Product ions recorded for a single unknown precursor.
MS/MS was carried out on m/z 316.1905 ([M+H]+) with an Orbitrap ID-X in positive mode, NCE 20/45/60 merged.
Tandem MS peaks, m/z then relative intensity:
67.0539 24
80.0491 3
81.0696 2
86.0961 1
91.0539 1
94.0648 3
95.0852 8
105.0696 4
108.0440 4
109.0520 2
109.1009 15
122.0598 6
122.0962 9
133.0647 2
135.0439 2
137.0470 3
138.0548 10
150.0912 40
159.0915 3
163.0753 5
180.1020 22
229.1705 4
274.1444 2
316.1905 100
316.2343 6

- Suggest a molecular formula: C19H25NO3
- Compound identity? 2-bicyclo[2.2.1]hept-2-yl-N-(6-propyl-1,3-benzodioxol-5-yl)acetamide
- Tentative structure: CCCc1cc2c(cc1NC(=O)CC1CC3CCC1C3)OCO2
